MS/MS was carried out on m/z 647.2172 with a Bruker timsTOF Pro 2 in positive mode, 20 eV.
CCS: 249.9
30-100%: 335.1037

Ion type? [2M+Na]+. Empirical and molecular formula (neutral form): C14H20N2O4S. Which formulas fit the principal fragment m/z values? 335.1037 C14H20N2NaO4S+.
